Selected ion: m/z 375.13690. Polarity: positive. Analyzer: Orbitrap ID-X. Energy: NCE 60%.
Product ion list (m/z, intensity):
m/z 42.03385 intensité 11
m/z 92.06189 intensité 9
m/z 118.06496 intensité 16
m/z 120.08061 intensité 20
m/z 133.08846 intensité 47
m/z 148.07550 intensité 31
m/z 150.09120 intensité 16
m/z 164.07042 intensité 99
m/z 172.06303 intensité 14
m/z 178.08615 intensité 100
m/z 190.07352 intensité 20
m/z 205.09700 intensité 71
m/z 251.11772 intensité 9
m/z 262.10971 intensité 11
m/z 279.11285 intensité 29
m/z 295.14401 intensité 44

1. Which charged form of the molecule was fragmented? [M+H]+
2. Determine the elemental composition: C19H22N2O4S
3. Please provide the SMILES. COc1ccc(C2=NN(S(C)(=O)=O)C(c3cccc(C)c3)C2)cc1OC
